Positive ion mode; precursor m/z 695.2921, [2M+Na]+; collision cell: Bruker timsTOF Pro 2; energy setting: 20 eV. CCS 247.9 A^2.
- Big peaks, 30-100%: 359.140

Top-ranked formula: C17H24N2O3S
Identify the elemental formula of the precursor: C34H48N4NaO6S2+
